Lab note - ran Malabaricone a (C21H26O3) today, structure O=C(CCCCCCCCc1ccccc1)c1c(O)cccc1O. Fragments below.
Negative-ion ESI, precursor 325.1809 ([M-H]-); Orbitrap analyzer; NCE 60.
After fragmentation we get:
65.0390/0.19, 91.0183/0.49, 109.0288/1.00, 135.0080/0.44, 146.0365/0.57, 257.1537/0.47, 307.1691/0.16, 325.1802/0.22
